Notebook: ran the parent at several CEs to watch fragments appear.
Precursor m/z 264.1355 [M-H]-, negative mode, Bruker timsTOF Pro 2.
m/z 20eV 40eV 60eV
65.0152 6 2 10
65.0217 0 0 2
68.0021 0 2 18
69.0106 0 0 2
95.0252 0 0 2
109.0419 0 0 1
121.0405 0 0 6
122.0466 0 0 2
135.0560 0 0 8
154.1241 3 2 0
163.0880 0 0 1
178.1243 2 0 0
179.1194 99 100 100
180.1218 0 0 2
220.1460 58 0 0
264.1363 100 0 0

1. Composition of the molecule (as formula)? C13H19N3O3
2. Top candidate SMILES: CC1(C(=O)Nc2cc(C(=O)O)[nH]n2)CCCCCC1
